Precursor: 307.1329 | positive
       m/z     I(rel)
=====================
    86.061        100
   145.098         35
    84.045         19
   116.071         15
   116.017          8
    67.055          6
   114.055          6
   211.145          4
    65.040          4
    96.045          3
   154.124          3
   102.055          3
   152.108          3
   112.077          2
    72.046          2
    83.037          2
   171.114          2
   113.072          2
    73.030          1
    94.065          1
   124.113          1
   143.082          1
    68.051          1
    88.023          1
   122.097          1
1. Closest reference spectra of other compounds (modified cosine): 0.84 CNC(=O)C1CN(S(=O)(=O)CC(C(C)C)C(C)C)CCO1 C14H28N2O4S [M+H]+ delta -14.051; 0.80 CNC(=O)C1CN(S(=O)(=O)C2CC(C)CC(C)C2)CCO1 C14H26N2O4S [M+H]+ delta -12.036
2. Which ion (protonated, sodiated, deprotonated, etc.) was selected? [M+H]+
3. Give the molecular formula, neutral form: C12H22N2O5S
4. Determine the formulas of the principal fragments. 145.098 C6H13N2O2+, 86.061 C4H8NO+, 84.045 C4H6NO+
5. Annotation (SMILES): CNC(=O)C1CN(S(=O)(=O)C2(COC)CC2C)CCO1
6. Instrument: Bruker timsTOF Pro 2
7. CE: 40 eV
8. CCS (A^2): 161.6
